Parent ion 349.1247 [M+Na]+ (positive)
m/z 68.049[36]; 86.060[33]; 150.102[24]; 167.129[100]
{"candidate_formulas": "C15H17F3N4O (+0.1 ppm), C10H23FN6OS2 (-1.2 ppm), C15H25F3S2 (+1.5 ppm), C13H22N6S2 (+2.3 ppm), C10H15FN10O2 (-2.7 ppm); 27 CHNOPSFCl formulas within 5 ppm", "formula": "C15H17F3N4O", "precursor_ion": "C15H17F3N4NaO+", "smiles": "c1(C(F)(F)F)ccc(C(C)n2cc(CNC(=O)CC)nn2)cc1", "instrument": "Orbitrap ID-X", "collision_energy": "NCE 30%"}
